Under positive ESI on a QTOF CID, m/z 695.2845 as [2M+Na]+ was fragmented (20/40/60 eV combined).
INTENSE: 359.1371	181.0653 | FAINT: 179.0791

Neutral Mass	336.1474
Formula	C20H20N2O3
Smiles	c1cccc2c1Oc1ccccc1C2NC(=O)CCN1CCCC1=O
Name	3-(2-oxopyrrolidin-1-yl)-N-(9H-xanthen-9-yl)propanamide
